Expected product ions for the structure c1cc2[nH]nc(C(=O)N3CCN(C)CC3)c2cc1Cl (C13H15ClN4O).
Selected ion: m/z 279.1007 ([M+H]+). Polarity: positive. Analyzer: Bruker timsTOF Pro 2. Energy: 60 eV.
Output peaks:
0-5% | 72.9849 96.9846 115.0295
5-30% | 116.0375 123.0002 151.0063 179.0013
30-100% | 123.9954
